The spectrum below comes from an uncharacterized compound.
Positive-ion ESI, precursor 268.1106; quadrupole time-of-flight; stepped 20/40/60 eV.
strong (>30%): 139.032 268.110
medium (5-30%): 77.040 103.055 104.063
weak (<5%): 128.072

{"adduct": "[M+H]+", "formula": "C14H18ClNO2", "smiles": "Cc1c(Cl)cccc1CN1CCCC(C(=O)O)C1"}
